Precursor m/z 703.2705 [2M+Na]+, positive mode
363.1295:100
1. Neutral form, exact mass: 340.1399
2. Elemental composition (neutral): C17H19F3N2O2
3. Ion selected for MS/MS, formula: C34H38F6N4NaO4+
4. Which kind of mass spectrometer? Bruker timsTOF Pro 2
5. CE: 40 eV
6. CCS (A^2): 263.5
